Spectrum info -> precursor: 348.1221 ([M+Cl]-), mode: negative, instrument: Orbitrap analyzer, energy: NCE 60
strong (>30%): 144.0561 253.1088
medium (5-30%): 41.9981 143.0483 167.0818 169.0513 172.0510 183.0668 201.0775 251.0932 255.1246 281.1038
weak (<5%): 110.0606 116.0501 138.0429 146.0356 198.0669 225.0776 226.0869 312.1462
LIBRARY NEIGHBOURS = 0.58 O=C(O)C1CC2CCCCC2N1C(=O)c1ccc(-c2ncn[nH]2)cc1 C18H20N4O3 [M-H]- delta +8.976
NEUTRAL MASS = 313.1539
CANDIDATE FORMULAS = C16H19N5O2 (-3.8 ppm), C9H24N5O5P (+3.8 ppm), C8H21ClFN9O (-4.7 ppm), C16H24FNO2S (+4.9 ppm); 14 CHNOPSFCl formulas within 5 ppm
FORMULA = C16H19N5O2
PRECURSOR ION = C16H19ClN5O2-
FRAGMENTS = 255.1246 C14H15N4O-; 253.1088 C14H13N4O-; 144.0561 C8H6N3-
GROUPS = amide, benzene ring, piperidine
SMILES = CNC(=O)C1CCCCN1C(=O)c1cccc(-c2ncn[nH]2)c1
